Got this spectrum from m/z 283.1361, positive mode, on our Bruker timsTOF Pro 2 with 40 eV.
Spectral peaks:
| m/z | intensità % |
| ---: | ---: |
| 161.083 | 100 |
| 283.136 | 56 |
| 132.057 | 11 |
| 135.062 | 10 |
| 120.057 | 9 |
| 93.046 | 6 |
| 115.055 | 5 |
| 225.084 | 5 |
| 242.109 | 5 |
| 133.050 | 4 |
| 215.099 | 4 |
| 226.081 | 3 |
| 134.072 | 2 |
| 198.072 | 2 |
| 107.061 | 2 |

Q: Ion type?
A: [M+H]+
Q: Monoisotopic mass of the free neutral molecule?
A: 282.1281
Q: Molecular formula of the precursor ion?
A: C16H16FN4+
Q: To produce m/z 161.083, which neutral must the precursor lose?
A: C8H7F
Q: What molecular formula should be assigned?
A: C16H15FN4
Q: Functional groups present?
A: aniline nitrogen; benzene ring; pyrimidine; aryl fluoride
Q: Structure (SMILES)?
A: Cc1nc(N2CCc3cccc(F)c3C2)c2cc[nH]c2n1
